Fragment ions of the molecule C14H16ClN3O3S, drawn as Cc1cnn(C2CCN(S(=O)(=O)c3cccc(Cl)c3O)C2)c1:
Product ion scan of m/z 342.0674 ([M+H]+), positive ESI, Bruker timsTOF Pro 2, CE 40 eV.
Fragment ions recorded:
68.050 | 9.8 [C4H6N+]; 70.066 | 58.1 [C4H8N+];
83.061 | 21.8 [C4H7N2+]; 99.000 | 22.7 [C5H4Cl+];
126.995 | 5.1 [C6H4ClO+]; 142.990 | 33.2;
152.119 | 100.0 [C8H14N3+]; 190.957 | 13.5 [C6H4ClO3S+]
Ion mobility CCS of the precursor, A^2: 173.2
